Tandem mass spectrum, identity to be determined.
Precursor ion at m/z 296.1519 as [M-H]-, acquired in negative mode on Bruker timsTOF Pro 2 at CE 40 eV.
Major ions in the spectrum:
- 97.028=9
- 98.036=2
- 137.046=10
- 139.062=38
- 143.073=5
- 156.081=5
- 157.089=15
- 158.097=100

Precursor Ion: C16H18N5O-
Formula: C16H19N5O
Groups: tertiary amine, benzene ring, indole
Name: 7-[(4,5-dimethyl-1H-indol-2-yl)methyl]-2H,3H,5H,6H,7H,8H-[1,2,4]triazolo[4,3-a]pyrazin-3-one
Smiles: Cc1ccc2[nH]c(CN3CCn4c(n[nH]c4=O)C3)cc2c1C
